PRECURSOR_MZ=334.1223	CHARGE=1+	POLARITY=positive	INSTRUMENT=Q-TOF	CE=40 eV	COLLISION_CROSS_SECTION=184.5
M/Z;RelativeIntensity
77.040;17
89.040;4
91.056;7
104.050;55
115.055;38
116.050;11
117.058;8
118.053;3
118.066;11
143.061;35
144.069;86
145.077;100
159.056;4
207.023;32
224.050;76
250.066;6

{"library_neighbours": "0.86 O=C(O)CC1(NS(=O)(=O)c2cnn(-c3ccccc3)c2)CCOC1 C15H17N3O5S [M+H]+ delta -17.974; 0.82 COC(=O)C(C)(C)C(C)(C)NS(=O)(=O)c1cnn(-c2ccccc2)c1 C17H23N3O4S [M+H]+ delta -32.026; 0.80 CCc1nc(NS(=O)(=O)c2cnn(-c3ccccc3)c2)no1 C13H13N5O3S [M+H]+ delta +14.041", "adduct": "[M+H]+", "formula": "C16H19N3O3S", "precursor_ion": "C16H20N3O3S+", "smiles": "O=S(=O)(NC1CC(O)C12CCC2)c1cnn(-c2ccccc2)c1", "name": "N-{3-hydroxyspiro[3.3]heptan-1-yl}-1-phenyl-1H-pyrazole-4-sulfonamide"}
